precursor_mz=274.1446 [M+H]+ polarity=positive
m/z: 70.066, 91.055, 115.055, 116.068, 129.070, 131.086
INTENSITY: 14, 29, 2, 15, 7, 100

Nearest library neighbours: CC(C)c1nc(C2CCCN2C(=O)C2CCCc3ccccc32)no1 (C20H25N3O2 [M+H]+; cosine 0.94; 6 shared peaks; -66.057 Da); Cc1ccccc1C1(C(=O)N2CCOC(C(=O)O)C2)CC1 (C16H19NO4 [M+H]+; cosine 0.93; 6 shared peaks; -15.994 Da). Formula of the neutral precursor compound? C16H19NO3. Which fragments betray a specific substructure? 91.055 = benzyl/tropylium, 70.066 = pyrrolinium (proline/pyrrolidine immonium). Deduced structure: OC(=O)C1CCCN1C(=O)C1CCc2ccccc2C1. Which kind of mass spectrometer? Bruker timsTOF Pro 2. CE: 40 eV. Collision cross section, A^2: 161.0.
